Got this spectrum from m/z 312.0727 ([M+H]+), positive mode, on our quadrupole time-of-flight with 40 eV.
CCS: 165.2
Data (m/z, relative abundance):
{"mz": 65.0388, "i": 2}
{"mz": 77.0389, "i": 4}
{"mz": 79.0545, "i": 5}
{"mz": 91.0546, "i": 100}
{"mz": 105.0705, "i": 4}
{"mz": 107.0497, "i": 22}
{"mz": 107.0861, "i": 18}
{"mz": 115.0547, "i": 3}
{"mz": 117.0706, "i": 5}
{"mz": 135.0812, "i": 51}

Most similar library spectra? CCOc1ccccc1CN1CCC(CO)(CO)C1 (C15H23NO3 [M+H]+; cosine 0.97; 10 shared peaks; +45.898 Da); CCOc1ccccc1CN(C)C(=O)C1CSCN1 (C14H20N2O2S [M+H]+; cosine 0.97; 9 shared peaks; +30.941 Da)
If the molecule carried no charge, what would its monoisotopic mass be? 311.0650
Anyone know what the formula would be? C14H17NO3S2
Structure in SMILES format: CCOc1ccccc1CS(=O)(=O)Cc1csc(C)n1
